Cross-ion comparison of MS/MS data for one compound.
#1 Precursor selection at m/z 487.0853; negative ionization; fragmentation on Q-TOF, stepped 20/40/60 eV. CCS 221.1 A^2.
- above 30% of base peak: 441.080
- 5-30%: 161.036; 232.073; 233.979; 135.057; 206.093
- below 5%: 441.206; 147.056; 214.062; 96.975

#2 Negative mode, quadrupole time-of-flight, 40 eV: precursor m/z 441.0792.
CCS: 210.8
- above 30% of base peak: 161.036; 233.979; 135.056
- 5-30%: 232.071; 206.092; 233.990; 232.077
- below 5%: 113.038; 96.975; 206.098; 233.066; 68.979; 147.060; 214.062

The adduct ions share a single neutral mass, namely 442.0871 from 487.0853 as [M+HCOO]-, 442.0865 from 441.0792 as [M-H]-.
1. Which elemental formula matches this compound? C21H19ClN4O3S
2. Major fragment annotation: from the [M+HCOO]- precursor, 441.080 C21H18ClN4O3S-; 233.979 C11H5ClNOS-; 232.073 C11H10N3O3-; 161.036 C8H5N2O2-; 135.057 C7H7N2O-
3. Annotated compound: 3-[(3-{2-[2-(2-chlorophenyl)-1,3-thiazol-4-yl]acetamido}phenyl)formamido]propanamide
4. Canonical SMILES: NC(=O)CCNC(=O)c1cccc(NC(=O)Cc2csc(-c3ccccc3Cl)n2)c1
